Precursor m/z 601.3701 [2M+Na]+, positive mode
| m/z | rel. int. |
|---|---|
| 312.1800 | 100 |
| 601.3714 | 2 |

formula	C15H23N5O
instrument	Bruker timsTOF Pro 2
collision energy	stepped 20/40/60 eV
ccs	290.0
